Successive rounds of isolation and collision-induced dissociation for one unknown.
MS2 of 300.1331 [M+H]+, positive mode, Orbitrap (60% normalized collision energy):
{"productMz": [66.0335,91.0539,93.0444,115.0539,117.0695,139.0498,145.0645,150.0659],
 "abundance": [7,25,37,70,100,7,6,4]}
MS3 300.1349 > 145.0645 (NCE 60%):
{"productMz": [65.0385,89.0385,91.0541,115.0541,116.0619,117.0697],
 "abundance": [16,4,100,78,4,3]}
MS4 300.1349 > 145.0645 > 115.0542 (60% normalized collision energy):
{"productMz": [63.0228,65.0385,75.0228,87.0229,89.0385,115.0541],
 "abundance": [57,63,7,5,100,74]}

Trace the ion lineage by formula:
C16H18N3O3+ -(C6H9N3O2)-> C10H9O+ -(CH2O)-> C9H7+
FORMULA: C16H17N3O3
SMILES: Cc1cc(C(=O)NCC(Cc2ccccc2)C(=O)O)ncn1
